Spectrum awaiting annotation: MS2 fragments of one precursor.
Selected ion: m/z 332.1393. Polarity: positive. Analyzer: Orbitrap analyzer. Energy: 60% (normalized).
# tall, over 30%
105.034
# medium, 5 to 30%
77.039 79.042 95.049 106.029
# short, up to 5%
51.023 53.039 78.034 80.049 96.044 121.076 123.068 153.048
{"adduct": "[M+H]+", "formula": "C20H17N3O2", "smiles": "C(=O)(Nc1ccc(NC(=O)c2ccccc2)c(C)c1)c1ccncc1", "name": "N-[4-(benzoylamino)-3-methylphenyl]isonicotinamide"}
